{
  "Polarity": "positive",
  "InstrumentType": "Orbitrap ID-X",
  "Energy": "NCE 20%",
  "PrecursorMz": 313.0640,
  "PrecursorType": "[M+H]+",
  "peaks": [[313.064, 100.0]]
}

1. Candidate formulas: C7H16Cl2F2N4O3 (-0.1 ppm), C16H12N2O3S (-0.4 ppm), C24H8O (-2.5 ppm), C9H12N8OS2 (-2.6 ppm), C13H13FN2O4S (-4.1 ppm); 39 CHNOPSFCl formulas within 5 ppm
2. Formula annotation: C16H12N2O3S
3. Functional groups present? ketone, benzene ring, pyridine, thiophene
4. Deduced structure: Cc1ccc2c(N)c(C(=O)c3ccc4c(c3)OCO4)sc2n1
